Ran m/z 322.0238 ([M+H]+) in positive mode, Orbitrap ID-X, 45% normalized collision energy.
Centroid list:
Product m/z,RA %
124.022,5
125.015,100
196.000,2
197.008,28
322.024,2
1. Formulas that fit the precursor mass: C10H9ClFN3O6 (+0.4 ppm), C14H12ClN3S2 (+1.3 ppm), C10H13FN3O2PS2 (-1.7 ppm), C13H14Cl2FNOS (+2.5 ppm), C13H8ClF4NO2 (-4.5 ppm); 39 CHNOPSFCl formulas within 5 ppm
2. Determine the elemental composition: C14H12ClN3S2
3. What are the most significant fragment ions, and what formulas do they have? 197.008 C7H7N3S2+; 125.015 C7H6Cl+
4. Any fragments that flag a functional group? 125.015 = chlorobenzyl
5. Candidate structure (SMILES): c1ccc(Cl)c(CSc2nnc(-c3cccs3)n2C)c1
